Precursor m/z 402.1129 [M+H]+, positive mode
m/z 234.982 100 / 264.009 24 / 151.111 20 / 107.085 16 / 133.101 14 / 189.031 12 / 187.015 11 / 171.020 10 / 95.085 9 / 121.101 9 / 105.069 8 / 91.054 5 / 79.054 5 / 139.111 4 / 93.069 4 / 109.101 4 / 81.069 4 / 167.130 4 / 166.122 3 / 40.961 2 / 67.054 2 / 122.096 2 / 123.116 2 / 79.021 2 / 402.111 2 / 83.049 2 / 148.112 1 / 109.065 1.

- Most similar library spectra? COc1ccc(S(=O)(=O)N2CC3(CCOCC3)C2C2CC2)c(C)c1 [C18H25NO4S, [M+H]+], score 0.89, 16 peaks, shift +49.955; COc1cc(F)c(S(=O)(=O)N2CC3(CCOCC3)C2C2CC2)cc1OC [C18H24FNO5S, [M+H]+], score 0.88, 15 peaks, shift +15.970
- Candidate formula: C18H24ClNO5S
- Structure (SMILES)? COc1cc(Cl)c(S(=O)(=O)N2CC3(CCOCC3)C2C2CC2)cc1OC
- Instrument: Orbitrap ID-X
- Collision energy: 20% (normalized)
